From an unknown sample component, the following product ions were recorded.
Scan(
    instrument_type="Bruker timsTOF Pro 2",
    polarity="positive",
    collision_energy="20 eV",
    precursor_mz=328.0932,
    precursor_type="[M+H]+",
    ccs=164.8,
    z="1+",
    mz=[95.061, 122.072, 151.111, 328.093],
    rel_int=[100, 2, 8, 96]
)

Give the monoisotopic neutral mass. 327.0853. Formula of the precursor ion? C14H16F2N3O2S+. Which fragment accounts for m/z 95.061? C5H7N2+. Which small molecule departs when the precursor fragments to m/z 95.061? C9H9F2NO2S. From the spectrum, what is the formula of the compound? C14H15F2N3O2S. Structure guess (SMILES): Cn1ccnc1CN(C1CC1)S(=O)(=O)c1cc(F)ccc1F.
